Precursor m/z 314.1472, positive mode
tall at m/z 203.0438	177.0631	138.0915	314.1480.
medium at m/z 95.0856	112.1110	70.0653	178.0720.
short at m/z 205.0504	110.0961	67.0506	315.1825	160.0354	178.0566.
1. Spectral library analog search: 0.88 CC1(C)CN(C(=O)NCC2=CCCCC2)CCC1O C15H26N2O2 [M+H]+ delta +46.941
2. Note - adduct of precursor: [M+H]+
3. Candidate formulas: C15H18F3N3O (-0.9 ppm), C10H24FN5OS2 (-2.3 ppm), C12H19N5O5 (+4.2 ppm), C12H20ClN7O (-5.9 ppm), C15H24ClN3S (+6.3 ppm); 34 CHNOPSFCl formulas within 10 ppm
4. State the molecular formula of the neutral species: C15H18F3N3O
5. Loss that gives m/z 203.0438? C7H13N
6. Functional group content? urea; pyridine; trifluoromethyl
7. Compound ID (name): rac-3-{[(1R,2S)-[1,1'-bi(cyclopropane)]-2-yl]methyl}-1-{[6-(trifluoromethyl)pyridin-2-yl]methyl}urea
8. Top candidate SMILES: C1C(CNC(=O)NCc2cccc(C(F)(F)F)n2)C1C1CC1
9. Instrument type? Bruker timsTOF Pro 2
10. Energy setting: 20 eV
11. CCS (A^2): 166.0
